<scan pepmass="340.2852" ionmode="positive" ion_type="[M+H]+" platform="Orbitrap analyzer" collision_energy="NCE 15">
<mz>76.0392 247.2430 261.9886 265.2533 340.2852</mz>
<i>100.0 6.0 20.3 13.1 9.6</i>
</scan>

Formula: C20H37NO3
Smiles: CCCCCCCCC=CCCCCCCCC(=O)NCC(=O)O
Name: N-oleoylglycine
